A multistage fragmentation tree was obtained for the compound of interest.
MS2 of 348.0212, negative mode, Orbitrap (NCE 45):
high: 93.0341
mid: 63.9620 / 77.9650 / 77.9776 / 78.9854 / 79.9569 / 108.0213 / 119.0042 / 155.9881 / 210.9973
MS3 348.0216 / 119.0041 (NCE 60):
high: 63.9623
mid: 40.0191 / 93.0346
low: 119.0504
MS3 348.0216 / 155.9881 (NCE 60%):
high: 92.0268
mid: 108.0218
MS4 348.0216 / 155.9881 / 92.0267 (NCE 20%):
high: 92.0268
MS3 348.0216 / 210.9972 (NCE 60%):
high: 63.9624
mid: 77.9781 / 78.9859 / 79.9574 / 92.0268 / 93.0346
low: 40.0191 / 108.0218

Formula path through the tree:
C12H14NO7S2-, minus C9H9O5S gives C3H5NO2S-
C12H14NO7S2-, minus C6H10NO4S gives C6H4O3S-, minus O2S gives C6H4O-
C12H14NO7S2-, minus C7H5O3 gives C5H9NO4S2-
Question: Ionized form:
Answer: [M-H]-
Question: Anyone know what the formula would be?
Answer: C12H15NO7S2
Question: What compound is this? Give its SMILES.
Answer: CC1(NS(=O)(=O)c2ccc(O)c(C(=O)O)c2)CCS(=O)(=O)C1
